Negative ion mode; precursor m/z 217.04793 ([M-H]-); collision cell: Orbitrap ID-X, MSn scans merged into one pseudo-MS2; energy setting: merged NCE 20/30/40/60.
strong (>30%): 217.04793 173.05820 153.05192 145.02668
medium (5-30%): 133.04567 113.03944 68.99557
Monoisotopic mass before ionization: 218.0555. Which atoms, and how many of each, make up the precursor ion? C10H8F3O2-. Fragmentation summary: 173.05820 C9H8F3-, 153.05192 C9H7F2-, 145.02668 C7H4F3-, 133.04567 C9H6F-, 113.03944 C9H5-, 68.99557 CF3-. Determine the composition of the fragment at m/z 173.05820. C9H8F3-. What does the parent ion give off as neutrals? CO2 (carbon dioxide) to 173.05820. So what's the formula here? C10H9F3O2. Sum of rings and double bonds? 5. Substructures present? carboxylic acid, benzene ring, trifluoromethyl. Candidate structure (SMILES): CC(C(=O)O)c1ccc(C(F)(F)F)cc1.
